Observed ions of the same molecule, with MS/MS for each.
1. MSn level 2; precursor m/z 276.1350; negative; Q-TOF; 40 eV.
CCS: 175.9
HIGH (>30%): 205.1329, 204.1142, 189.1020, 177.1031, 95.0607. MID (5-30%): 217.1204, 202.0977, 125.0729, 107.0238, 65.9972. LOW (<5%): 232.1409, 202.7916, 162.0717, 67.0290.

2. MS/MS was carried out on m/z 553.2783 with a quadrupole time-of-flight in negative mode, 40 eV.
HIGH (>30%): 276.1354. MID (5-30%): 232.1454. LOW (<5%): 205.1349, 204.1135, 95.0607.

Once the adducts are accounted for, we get 277.1423 from 276.1350 as [M-H]-; 277.1428 from 553.2783 as [2M-H]-.
Q: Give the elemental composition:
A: C14H19N3O3
Q: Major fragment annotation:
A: from the [2M-H]- precursor, 276.1354 C14H18N3O3-, 232.1454 C13H18N3O-, 205.1349 C12H17N2O-
Q: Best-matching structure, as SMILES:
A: CCn1cc(C(=O)N2CCC3(CC2)CC3C(=O)O)cn1
Q: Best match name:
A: 6-(1-ethyl-1H-pyrazole-4-carbonyl)-6-azaspiro[2.5]octane-1-carboxylic acid
